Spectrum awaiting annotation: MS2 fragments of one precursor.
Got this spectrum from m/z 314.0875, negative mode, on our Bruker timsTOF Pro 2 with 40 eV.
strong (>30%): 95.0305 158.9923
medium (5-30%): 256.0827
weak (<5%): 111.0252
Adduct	[M-H]-
Formula	C14H18FNO4S
Groups	carboxylic acid, sulfonamide, benzene ring, aryl fluoride
Smiles	O=C(O)CN(C1CCCCC1)S(=O)(=O)c1ccc(F)cc1
Name	2-(N-cyclohexyl-4-fluorobenzenesulfonamido)acetic acid
